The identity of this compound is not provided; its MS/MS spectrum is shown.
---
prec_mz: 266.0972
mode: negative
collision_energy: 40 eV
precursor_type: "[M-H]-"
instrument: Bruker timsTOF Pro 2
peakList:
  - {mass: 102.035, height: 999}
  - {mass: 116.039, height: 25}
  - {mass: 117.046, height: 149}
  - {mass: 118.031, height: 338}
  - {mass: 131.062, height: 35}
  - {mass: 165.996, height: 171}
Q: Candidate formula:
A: C12H17N3O2S
Q: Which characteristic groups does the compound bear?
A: primary amine, nitrile, sulfonamide, benzene ring
Q: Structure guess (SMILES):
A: CCCC(N)CNS(=O)(=O)c1ccc(C#N)cc1
